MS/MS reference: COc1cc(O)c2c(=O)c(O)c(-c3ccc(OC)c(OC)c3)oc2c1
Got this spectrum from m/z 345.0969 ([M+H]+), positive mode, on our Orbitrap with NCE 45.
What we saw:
+++ (>30%) at m/z 329.066 [C17H13O7+], 345.097 [C18H17O7+].
++ (5-30%) at m/z 153.054, 167.034 [C8H7O4+], 301.071 [C16H13O6+], 312.063 [C17H12O6+], 313.071 [C17H13O6+], 330.073 [C17H14O7+].
